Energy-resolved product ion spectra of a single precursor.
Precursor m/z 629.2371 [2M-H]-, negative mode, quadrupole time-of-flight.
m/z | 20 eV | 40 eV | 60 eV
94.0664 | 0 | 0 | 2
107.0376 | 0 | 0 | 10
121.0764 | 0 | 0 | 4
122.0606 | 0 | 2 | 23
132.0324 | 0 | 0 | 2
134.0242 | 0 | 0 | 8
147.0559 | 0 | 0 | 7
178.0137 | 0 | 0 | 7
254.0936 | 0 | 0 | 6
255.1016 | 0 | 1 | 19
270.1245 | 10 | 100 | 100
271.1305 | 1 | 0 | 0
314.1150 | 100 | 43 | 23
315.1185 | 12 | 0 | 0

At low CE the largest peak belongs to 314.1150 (C16H16N3O4-); by high CE, 270.1245 (C15H16N3O2-) is largest.
formula	C16H17N3O4
smiles	COc1cc(NC(=O)C2CC2c2cnn(C)c2)ccc1C(=O)O
